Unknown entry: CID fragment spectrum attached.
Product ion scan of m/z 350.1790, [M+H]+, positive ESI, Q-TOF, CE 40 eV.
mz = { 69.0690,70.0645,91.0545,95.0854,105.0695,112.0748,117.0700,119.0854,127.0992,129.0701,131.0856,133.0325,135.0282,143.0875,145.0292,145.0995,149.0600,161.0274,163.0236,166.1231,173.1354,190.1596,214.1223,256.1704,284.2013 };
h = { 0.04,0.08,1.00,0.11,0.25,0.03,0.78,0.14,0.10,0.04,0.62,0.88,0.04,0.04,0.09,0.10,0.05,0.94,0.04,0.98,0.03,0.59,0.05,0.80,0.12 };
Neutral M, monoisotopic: 349.1712
What's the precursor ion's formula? C19H28NO3S+
Top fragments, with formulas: 166.1231 C10H16NO+; 161.0274 C6H9O3S+; 91.0545 C7H7+
Formula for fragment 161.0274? C6H9O3S+
Loss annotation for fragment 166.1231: C9H12O2S
Peaks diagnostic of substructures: 91.0545 = benzyl/tropylium
Elemental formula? C19H27NO3S
Double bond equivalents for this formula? 7
List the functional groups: amide; benzene ring; pyrrolidine
Annotated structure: C1CC(CC(=O)N2CCCC2C(CC)c2ccccc2)CS1(=O)=O
